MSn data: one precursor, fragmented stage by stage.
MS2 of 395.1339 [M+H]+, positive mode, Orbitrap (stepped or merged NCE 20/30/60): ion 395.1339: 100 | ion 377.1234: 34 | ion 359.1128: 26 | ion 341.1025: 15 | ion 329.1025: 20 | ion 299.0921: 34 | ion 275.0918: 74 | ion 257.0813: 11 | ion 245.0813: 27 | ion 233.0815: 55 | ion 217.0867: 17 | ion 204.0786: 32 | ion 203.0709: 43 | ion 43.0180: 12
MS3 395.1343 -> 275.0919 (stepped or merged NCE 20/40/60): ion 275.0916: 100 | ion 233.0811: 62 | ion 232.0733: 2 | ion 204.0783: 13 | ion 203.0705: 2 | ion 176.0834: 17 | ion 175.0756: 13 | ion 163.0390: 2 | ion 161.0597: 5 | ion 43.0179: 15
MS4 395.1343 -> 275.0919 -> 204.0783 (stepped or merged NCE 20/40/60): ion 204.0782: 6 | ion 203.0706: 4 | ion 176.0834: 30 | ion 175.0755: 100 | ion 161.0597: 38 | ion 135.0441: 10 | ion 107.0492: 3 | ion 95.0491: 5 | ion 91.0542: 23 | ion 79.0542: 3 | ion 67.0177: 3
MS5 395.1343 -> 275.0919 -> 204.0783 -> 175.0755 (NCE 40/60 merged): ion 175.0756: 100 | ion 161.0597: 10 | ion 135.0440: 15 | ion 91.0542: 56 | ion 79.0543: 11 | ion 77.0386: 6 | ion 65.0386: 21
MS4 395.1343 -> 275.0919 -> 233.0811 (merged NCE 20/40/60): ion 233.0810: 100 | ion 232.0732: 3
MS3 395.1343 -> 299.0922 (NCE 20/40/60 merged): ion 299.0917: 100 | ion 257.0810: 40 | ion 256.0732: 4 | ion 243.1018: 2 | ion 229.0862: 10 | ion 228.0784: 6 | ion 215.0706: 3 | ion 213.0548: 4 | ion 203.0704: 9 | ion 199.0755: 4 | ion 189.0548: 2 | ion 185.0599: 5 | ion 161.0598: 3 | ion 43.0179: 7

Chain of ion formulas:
C19H23O9+ -(C4H8O4)-> C15H15O5+ -(C3H3O2)-> C12H12O3+ -(CHO)-> C11H11O2+
C19H23O9+ -(C4H8O4)-> C15H15O5+ -(C2H2O)-> C13H13O4+
C19H23O9+ -(C2H8O4)-> C17H15O5+
Which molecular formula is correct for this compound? C19H22O9
What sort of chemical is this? Organooxygen compounds / Carbohydrates and carbohydrate conjugates
Inferred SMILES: CC(=O)Cc1cc(=O)c2c(C)cc(O)c(C3OC(CO)C(O)C(O)C3O)c2o1
Title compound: Aloeresin B
Which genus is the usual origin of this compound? Aloe
